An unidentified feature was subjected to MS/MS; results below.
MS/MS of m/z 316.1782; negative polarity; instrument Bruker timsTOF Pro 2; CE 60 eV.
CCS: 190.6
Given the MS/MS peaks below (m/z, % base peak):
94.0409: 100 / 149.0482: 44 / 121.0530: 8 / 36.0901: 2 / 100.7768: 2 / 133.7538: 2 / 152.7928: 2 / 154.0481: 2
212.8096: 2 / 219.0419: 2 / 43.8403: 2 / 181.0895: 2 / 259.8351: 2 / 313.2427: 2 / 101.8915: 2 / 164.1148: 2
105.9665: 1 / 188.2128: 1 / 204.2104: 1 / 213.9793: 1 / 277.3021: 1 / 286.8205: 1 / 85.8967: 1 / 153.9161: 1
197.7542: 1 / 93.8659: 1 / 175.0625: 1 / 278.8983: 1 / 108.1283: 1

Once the [M-H]- adduct is accounted for, M = 316.1782 + 1.0073 = 317.1855 Da.
There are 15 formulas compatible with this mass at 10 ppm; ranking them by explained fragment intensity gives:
C16H23N5O2 +1.0 ppm, 82%
C14H28N3O3P -4.3 ppm, 82%
C13H27N5O2S -9.7 ppm, 82%
Result: C16H23N5O2 (+1.0 ppm, RDBE 8). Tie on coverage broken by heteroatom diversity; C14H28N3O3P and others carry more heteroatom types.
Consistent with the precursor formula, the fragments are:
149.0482 C6H5N4O-, loss of C10H17NO
121.0530 C5H5N4-, loss of C11H17NO2
94.0409 C4H4N3-, loss of C12H18N2O2
Observed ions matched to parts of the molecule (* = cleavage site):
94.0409 *Nc1cncnc1*
With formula C16H23N5O2, the structure that explains the spectrum is CN(C)c1ncncc1NC(=O)C1CC(=O)N(C2CCCC2)C1.
